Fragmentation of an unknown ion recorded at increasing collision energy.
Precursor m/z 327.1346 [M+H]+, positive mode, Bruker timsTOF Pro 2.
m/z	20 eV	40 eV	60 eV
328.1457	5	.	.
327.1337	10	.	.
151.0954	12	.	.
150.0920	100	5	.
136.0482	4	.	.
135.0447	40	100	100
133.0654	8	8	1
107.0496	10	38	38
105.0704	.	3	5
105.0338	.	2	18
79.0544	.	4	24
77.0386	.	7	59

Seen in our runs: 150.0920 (C9H12NO+) tops the low-energy scan, 135.0447 (C8H7O2+) tops the high-energy scan.
- Formula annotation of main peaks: 150.0920 C9H12NO+, 135.0447 C8H7O2+, 107.0496 C7H7O+, 105.0338 C7H5O+, 79.0544 C6H7+, 77.0386 C6H5+
- Neutral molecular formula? C18H18N2O4
- Identify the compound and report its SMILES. c12ccc(CNC(=O)NCC3Cc4ccccc4O3)cc1OCO2
